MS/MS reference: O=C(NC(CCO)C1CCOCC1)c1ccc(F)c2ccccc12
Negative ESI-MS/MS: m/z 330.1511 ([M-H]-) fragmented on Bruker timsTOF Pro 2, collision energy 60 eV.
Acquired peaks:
145.045 (999), 125.040 (47), 110.061 (137), 80.051 (37)
